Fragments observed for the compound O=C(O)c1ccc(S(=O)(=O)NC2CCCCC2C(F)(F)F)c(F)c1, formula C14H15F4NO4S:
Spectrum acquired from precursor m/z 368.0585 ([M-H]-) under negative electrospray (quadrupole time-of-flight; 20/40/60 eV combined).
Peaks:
76.0316=13% [C6H4-]; 89.0268=31%; 139.9934=63% [C6H4O2S-]; 240.1002=36%
284.0563=4% [C13H12F2NO2S-]; 304.0619=56% [C13H13F3NO2S-]; 324.0686=100% [C13H14F4NO2S-]; 368.0579=80% [C14H14F4NO4S-]
Collision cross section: 179.2
